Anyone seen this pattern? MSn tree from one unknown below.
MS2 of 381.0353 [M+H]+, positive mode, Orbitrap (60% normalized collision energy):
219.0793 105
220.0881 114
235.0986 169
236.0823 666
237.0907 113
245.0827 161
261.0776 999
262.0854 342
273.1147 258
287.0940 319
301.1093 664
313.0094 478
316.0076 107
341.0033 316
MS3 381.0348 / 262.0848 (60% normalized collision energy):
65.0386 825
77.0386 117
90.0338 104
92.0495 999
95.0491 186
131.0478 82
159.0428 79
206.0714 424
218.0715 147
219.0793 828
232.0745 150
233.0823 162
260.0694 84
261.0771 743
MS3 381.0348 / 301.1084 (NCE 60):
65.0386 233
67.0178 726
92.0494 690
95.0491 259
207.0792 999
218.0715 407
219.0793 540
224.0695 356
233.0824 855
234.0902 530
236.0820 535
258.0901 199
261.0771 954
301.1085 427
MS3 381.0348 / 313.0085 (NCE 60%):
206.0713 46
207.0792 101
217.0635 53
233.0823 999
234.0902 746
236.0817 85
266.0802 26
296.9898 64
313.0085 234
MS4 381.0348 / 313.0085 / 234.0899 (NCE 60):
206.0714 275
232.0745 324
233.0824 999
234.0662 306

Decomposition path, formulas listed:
C18H14BrN4O+, minus C3H4Br gives C15H10N4O+
C18H14BrN4O+, minus BrH gives C18H13N4O+
C18H14BrN4O+, minus C4H4O gives C14H10BrN4+, minus Br gives C14H10N4+
- Provide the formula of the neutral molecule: C18H13BrN4O
- Connectivity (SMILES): CC#CC(=O)Nc1ccc2ncnc(Nc3cccc(Br)c3)c2c1
